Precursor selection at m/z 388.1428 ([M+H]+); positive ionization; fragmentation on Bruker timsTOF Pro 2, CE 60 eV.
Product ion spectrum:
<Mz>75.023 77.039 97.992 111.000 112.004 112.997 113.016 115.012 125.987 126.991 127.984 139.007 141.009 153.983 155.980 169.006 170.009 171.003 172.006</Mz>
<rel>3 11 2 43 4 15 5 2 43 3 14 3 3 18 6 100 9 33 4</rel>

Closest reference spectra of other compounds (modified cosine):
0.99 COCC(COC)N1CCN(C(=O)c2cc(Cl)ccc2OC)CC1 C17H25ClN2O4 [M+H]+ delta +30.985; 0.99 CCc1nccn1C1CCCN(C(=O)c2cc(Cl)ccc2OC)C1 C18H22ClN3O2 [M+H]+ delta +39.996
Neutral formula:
C20H22ClN3O3
Which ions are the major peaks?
169.006 C8H6ClO2+; 111.000 C6H4Cl+; 77.039 C6H5+
Which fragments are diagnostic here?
77.039 = phenyl
Structural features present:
amide; methoxy; benzene ring; pyridine; piperidine; aryl chloride
Annotated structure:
COc1ccc(Cl)cc1C(=O)N1CCC(C(=O)NCc2cccnc2)CC1
